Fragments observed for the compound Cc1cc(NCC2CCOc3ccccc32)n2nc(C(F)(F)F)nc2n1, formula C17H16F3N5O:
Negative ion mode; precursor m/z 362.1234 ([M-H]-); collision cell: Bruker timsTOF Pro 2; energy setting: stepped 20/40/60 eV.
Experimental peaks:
{[133.053,10]  [151.024,12]  [160.063,35]  [215.043,3]  [216.051,36]  [229.059,6]  [362.125,100]}
Collision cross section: 186.7
